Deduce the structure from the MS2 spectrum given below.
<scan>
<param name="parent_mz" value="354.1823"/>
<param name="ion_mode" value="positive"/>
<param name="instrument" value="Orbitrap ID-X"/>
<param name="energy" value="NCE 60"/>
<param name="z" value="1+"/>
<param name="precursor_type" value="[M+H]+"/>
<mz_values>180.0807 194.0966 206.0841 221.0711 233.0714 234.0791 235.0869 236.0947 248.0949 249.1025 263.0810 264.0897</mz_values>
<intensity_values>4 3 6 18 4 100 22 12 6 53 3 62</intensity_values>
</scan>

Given [M+H]+, one obtains M = 354.1823 - 1.0073 = 353.1750 Da.
25 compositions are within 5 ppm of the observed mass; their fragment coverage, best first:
C20H23N3O3 +3.1 ppm, 97%
C12H24F5N3O3 +3.5 ppm, 95%
C10H21F2N9O3 +4.2 ppm, 57%
Coverage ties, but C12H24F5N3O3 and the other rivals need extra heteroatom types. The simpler C20H23N3O3 is right (+3.1 ppm; RDBE 11).
Product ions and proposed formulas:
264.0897 C16H12N2O2+, loss of C4H12NO
249.1025 C16H13N2O+, loss of C4H11NO2
236.0947 C15H12N2O+, loss of C5H12NO2
235.0869 C15H11N2O+, loss of C5H13NO2
234.0791 C15H10N2O+, loss of C5H14NO2
All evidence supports C20H23N3O3 with the connectivity COc1cc(-c2cn(C)c(=O)c3cnccc23)cc(OC)c1CN(C)C.
To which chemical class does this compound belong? Phenylpyridines
